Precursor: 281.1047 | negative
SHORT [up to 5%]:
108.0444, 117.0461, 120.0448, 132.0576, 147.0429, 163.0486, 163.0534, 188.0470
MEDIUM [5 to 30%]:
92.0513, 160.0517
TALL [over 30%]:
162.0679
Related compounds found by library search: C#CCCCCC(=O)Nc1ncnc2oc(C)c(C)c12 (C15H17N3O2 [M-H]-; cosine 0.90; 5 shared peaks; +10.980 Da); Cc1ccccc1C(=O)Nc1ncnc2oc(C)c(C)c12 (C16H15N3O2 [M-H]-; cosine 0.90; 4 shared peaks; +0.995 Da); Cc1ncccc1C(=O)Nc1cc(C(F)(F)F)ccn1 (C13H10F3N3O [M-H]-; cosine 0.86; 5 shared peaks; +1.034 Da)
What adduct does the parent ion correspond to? [M-H]-
Which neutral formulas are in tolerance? C7H16ClFN8O (0.0 ppm), C15H14N4O2 (+1.1 ppm), C10H20FN2O4P (-8.8 ppm); 27 CHNOPSFCl formulas within 10 ppm
Composition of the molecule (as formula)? C15H14N4O2
What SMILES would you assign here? Cc1ncccc1C(=O)Nc1ncnc2oc(C)c(C)c12
Instrument: Bruker timsTOF Pro 2
Energy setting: 40 eV
Collision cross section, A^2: 166.0
